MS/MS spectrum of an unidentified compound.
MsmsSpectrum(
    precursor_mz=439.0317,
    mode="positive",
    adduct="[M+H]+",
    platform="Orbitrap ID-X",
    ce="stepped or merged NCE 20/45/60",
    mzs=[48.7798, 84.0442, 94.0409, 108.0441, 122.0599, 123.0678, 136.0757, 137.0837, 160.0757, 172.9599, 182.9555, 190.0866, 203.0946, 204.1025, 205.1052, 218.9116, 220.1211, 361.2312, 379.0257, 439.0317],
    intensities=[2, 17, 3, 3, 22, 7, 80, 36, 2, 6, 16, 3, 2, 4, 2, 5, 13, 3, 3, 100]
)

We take [M+H]+, so the intact neutral weighs 439.0317 - 1.0073 = 438.0244 Da.
Allowing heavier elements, C18H19BrN2O4S fits at -1.1 ppm (RDBE 10).
Going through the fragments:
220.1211 C12H16N2O2+, loss of C6H4BrO2S
218.9116 C6H4BrO2S+, loss of C12H16N2O2
137.0837 C8H11NO+, loss of C10H9BrNO3S
136.0757 C8H10NO+, loss of C10H10BrNO3S
123.0678 C7H9NO+, loss of C11H11BrNO3S
122.0599 C7H8NO+, loss of C11H12BrNO3S
84.0442 C4H6NO+, loss of C14H14BrNO3S
Bond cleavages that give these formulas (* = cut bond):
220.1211 *NCC1CC(=O)N(c2ccc(OC)cc2)C1
218.9116 *S(=O)(=O)c1ccc(Br)cc1
137.0837 *CN(*)c1ccc(OC)cc1
136.0757 *CN(*)c1ccc(OC)cc1
Match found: C18H19BrN2O4S / COc1ccc(N2CC(CNS(=O)(=O)c3ccc(Br)cc3)CC2=O)cc1
